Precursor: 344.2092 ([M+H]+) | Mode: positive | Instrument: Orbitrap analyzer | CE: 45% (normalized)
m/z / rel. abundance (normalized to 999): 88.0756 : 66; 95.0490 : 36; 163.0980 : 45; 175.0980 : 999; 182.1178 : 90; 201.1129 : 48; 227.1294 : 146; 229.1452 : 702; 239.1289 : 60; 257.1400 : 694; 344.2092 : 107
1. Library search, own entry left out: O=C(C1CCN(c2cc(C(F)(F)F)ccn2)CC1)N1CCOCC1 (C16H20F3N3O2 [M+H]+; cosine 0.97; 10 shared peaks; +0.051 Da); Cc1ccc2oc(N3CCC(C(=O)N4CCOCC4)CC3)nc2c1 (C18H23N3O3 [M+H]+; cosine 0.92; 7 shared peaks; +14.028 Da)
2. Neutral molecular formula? C18H25N5O2
3. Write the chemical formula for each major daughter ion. 257.1400 C14H17N4O+; 229.1452 C13H17N4+; 175.0980 C9H11N4+
4. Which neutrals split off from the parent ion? C4H9NO (morpholine) to 257.1400
5. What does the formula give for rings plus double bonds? 9
6. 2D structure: CCc1c[nH]c2ncnc(N3CCC(C(=O)N4CCOCC4)CC3)c12
